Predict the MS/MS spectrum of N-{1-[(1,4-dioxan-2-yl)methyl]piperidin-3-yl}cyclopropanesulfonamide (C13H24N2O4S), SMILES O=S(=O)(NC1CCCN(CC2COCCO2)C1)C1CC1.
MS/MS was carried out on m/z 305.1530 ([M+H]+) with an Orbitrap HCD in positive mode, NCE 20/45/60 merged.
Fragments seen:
High, above 30% of base peak: 98.096 184.133 305.153
Mid, 5-30%: 44.049 57.033 70.065 84.080 217.101
Low, below 5%: 45.033 55.054 96.080 99.044 111.091 122.096 156.081
